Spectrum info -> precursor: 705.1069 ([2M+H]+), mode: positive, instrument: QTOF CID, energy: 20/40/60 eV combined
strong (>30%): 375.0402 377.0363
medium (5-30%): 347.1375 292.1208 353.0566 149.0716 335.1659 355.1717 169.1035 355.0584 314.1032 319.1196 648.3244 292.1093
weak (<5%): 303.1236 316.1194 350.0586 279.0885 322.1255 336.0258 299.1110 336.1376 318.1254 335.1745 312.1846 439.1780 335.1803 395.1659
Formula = C15H14Cl2N4O2
Smiles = Cn1nc(C(=O)Nc2cc(C(N)=O)c(Cl)cc2Cl)cc1C1CC1
